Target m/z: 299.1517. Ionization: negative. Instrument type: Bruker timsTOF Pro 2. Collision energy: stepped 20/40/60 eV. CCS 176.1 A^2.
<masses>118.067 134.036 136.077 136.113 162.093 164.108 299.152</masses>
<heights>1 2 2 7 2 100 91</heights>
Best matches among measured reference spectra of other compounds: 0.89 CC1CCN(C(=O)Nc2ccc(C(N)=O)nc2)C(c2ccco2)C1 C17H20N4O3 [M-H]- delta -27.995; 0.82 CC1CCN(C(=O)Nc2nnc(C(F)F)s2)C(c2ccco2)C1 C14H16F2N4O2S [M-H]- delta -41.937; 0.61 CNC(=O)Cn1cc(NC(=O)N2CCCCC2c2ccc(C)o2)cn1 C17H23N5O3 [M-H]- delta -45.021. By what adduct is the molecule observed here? [M-H]-. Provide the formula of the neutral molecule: C16H20N4O2. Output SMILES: Cc1nnccc1NC(=O)N1CCC(C)CC1c1ccco1.
